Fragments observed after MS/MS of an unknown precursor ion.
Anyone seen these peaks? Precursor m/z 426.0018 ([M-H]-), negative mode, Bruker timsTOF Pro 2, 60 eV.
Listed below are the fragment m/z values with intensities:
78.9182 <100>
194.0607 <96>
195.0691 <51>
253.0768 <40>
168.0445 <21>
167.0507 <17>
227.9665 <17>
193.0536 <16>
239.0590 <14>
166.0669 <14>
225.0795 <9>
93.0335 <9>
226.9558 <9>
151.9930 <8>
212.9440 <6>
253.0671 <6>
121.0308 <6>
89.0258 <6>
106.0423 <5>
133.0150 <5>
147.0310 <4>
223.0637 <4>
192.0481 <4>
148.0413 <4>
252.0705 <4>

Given [M-H]-, one obtains M = 426.0018 + 1.0073 = 427.0091 Da.
The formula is C17H18BrNO5S (+0.4 ppm, RDBE 9).
Fragment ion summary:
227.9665 C8H7BrNO2-, loss of C9H10O3S
212.9440 C7H4BrNO2-, loss of C10H13O3S
151.9930 C7H4O2S-, loss of C10H13BrNO3
148.0413 C8H6NO2-, loss of C9H11BrO3S
106.0423 C7H6O-, loss of C10H11BrNO4S
78.9182 Br-, loss of C17H17NO5S; bromide
Bond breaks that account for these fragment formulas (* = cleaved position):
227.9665 *Nc1ccc(C(=O)OC)cc1Br
212.9440 *Nc1ccc(C(=O)O*)cc1Br
151.9930 *c1ccc(S(*)(=O)=O)c(C)c1
148.0413 *Nc1ccc(C(=O)OC)cc1*
Taken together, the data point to methyl 3-bromo-4-(4-ethoxy-2-methylbenzenesulfonamido)benzoate (C17H18BrNO5S; CCOc1ccc(S(=O)(=O)Nc2ccc(C(=O)OC)cc2Br)c(C)c1).
